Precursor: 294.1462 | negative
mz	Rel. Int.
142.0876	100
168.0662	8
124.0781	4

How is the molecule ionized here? [M-H]-. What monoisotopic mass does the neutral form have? 295.1532. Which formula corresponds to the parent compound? C14H21N3O4. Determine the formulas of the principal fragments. 168.0662 C8H10NO3-; 142.0876 C7H12NO2-; 124.0781 C7H10NO-. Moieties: carboxylic acid; urea. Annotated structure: CC(C)c1cc(NC(=O)NC2CCC(C(=O)O)CC2)no1. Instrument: Bruker timsTOF Pro 2. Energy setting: 40 eV. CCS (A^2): 174.7.
